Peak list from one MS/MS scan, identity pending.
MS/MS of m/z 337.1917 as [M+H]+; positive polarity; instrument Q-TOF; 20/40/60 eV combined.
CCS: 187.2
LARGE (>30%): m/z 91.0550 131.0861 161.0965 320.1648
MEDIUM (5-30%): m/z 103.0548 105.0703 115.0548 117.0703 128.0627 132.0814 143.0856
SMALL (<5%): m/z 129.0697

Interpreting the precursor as [M+H]+ gives M = 337.1917 - 1.0073, i.e. 336.1844 Da.
There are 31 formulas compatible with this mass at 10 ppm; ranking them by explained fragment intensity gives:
C14H21FN8O +6.5 ppm, 100%
C21H24N2O2 +1.9 ppm, 99%
C18H25FN2O3 -1.5 ppm, 84%
Candidate C21H24N2O2 preferred (+1.9 ppm, RDBE 11); candidates such as C14H21FN8O achieve the same coverage only with more heteroatom kinds.
Key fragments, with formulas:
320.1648 C21H22NO2+, loss of ammonia (H3N)
161.0965 C11H13O+, loss of C10H12N2O
143.0856 C11H11+, loss of C10H14N2O2
131.0861 C10H11+, loss of C11H14N2O2
117.0703 C9H9+, loss of C12H16N2O2
105.0703 C8H9+, loss of C13H16N2O2
91.0550 C7H7+, loss of C14H18N2O2; benzyl/tropylium
For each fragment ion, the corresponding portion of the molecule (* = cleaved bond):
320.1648 *C1c2ccccc2CC1NC(=O)C1(c2ccccc2)CCOCC1
161.0965 *C1(c2ccccc2)CCOCC1
117.0703 *C1Cc2ccccc2C1*
91.0550 *Cc1ccccc1*
Compound: c1cccc2c1C(N)C(NC(=O)C1(c3ccccc3)CCOCC1)C2; Formula: C21H24N2O2
